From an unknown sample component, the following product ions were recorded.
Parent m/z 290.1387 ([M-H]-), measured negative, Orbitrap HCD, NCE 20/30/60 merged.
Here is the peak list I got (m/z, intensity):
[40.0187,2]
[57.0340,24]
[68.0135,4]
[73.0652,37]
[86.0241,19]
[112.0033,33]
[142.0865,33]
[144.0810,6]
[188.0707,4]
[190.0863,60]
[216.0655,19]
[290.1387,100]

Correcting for [M-H]-, the parent compound comes out at 290.1387 + 1.0073 = 291.1460 Da.
Against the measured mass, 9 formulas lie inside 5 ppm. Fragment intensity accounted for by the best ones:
C10H22N5O3P -0.2 ppm, 98%
C9H18FN7O3 +1.6 ppm, 100%
C16H21NO4 -3.7 ppm, 100%
Tied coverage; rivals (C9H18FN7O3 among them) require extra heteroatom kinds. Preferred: C16H21NO4, -3.7 ppm, RDBE 7.
Major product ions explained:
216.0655 C12H10NO3-, loss of C4H10O
190.0863 C11H12NO2-, loss of a Boc group, as isobutene + CO2 (C5H8O2)
188.0707 C11H10NO2-, loss of C5H10O2
144.0810 C10H10N-, loss of C6H10O4
142.0865 C7H12NO2-, loss of C9H8O2
112.0033 C4H2NO3-, loss of C12H18O
86.0241 C3H4NO2-, loss of C13H16O2
73.0652 C4H9O-, loss of C12H11NO3
57.0340 C3H5O-, loss of C13H15NO3
Structural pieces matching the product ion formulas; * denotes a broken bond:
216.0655 *C(=O)N1CC(c2ccccc2)CC1C(=O)O
190.0863 *N1CC(c2ccccc2)CC1C(=O)O
188.0707 *N1CC(c2ccccc2)CC1C(=O)O
144.0810 *C1CC(c2ccccc2)CN1*
Identified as CC(C)(C)OC(=O)N1CC(c2ccccc2)CC1C(=O)O (molecular formula C16H21NO4).
